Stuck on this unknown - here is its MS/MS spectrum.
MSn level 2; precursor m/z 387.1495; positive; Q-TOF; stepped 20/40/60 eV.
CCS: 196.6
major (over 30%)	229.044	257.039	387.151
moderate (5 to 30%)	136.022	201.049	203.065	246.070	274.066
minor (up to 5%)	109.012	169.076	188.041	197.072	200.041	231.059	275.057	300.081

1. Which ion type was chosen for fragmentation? [M+H]+
2. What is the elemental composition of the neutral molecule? C19H22N4O3S
3. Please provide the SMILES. o1cccc1-c1nc(C)c2c(C)c(C(=O)NCCNC(=O)C(C)C)sc2n1
